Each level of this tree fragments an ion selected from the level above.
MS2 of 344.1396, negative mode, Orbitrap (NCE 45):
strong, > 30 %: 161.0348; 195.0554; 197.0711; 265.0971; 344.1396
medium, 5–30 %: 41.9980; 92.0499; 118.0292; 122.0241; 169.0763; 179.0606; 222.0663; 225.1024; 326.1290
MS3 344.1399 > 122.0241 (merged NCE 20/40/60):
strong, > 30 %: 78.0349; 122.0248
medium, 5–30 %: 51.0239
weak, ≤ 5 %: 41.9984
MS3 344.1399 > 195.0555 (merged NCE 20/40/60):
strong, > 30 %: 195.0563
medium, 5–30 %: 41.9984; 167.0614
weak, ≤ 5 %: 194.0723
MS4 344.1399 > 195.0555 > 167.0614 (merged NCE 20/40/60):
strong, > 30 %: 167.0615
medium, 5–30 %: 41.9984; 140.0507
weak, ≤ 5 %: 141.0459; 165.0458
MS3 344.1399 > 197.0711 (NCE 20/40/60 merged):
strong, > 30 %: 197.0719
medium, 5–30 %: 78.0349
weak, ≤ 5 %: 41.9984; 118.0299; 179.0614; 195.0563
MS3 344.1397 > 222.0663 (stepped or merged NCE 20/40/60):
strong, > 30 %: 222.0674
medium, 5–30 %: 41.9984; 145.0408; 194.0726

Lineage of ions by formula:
C21H18N3O2- -(C9H11NO)-> C12H7N2O- -(CO)-> C11H7N2-
C21H18N3O2- -(C9H9NO)-> C12H9N2O-
C21H18N3O2- -(C8H10O)-> C13H8N3O-
1. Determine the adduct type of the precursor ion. [M-H]-
2. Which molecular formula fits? C21H19N3O2
3. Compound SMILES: CC(NC(=O)c1ccccc1NC(=O)c1cccnc1)c1ccccc1
4. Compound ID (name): N-(2-{[(1-phenylethyl)amino]carbonyl}phenyl)nicotinamide
